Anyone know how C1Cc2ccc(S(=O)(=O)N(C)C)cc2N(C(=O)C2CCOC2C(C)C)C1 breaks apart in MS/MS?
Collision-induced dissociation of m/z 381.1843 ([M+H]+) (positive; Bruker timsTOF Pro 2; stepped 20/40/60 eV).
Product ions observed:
**ABUNDANT, 30-100%** 381.1853 [C19H29N2O4S+]
**LESS ABUNDANT, 5-30%** 132.0813 [C9H10N+]; 363.1752 [C19H27N2O3S+]; 241.1019; 175.0875; 200.1080 [C13H14NO+]; 198.1016; 95.0861 [C7H11+]
**LOW ABUNDANCE, 0-5%** 186.0923 [C12H12NO+]; 172.0765 [C11H10NO+]; 170.0970 [C12H12N+]; 130.0659 [C9H8N+]; 267.0811 [C12H15N2O3S+]; 117.0589; 212.1078 [C14H14NO+]; 141.0919 [C8H13O2+]; 159.0718
CCS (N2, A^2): 186.8
